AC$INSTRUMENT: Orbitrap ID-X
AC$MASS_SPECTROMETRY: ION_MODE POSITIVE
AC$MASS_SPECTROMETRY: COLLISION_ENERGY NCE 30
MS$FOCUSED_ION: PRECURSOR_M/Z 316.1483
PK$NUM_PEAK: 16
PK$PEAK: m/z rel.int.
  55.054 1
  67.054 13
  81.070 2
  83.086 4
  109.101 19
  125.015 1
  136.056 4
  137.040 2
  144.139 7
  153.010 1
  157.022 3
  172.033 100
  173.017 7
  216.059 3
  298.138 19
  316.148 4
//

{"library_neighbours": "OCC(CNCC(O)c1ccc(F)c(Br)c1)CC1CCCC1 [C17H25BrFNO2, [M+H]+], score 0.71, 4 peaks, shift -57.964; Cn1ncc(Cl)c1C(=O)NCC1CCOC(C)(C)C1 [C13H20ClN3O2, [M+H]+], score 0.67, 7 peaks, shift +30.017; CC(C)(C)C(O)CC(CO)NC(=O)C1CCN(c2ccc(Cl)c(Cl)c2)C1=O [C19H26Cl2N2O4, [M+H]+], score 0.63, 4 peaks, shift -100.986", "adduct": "[M+H]+", "formula": "C16H23ClFNO2", "fragments": "298.138 C16H22ClFNO+; 172.033 C8H8ClFN+; 109.101 C8H13+", "groups": "alcohol, secondary amine, benzene ring, aryl fluoride, aryl chloride", "name": "2-{[2-(2-chloro-4-fluorophenyl)-2-hydroxyethyl]amino}-2-cyclohexylethan-1-ol", "smiles": "OCC(NCC(O)c1ccc(F)cc1Cl)C1CCCCC1"}
